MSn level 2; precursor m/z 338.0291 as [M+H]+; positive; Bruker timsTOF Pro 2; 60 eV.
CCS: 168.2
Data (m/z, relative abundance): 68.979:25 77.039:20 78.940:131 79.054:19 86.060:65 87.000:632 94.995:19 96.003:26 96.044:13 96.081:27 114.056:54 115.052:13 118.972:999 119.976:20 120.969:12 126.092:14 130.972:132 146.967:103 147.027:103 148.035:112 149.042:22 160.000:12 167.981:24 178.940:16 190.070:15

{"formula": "C12H16ClNO4S2", "smiles": "CCC1C(C(=O)O)CCN1S(=O)(=O)c1cc(C)c(Cl)s1"}
